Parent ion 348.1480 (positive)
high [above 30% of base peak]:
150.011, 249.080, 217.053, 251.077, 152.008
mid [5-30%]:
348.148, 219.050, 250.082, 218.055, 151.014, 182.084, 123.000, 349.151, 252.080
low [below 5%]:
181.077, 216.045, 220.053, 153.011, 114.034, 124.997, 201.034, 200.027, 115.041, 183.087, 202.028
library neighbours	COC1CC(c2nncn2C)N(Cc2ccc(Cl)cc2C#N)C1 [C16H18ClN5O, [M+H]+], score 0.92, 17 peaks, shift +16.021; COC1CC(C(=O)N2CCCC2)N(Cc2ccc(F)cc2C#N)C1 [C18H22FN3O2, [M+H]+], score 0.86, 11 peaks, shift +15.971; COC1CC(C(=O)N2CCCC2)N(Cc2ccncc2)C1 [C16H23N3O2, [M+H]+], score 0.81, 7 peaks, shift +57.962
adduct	[M+H]+
candidate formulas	C18H22ClN3O2 (+1.9 ppm), C15H23ClF5N (-9.2 ppm), C23H22ClN (-9.7 ppm); 66 CHNOPSFCl formulas within 10 ppm
formula	C18H22ClN3O2
fragments	249.080 C13H14ClN2O+, 217.053 C12H10ClN2+, 182.084 C12H10N2+, 181.077 C12H9N2+, 150.011 C8H5ClN+, 123.000 C7H4Cl+
smiles	COC1CC(C(=O)N2CCCC2)N(Cc2ccc(Cl)cc2C#N)C1
instrument	Bruker timsTOF Pro 2
collision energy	20/40/60 eV combined
ccs	178.6
